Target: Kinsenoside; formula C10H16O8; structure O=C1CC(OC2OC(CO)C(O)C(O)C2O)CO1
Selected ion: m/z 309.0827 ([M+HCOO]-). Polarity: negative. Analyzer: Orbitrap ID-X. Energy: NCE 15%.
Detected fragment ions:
mz,intensity,formula
44.9977,100,CHO2-
179.0558,71,C6H11O6-
89.0240,46,C3H5O3-
119.0346,22,C4H7O4-
309.0824,21,
161.0454,12,C6H9O5-
113.0240,9,C5H5O3-
101.0241,9,C4H5O3-
143.0346,8,C6H7O4-
59.0134,7,C2H3O2-
71.0134,7,C3H3O2-
131.0345,4,C5H7O4-
149.0449,3,C5H9O5-
225.0616,2,
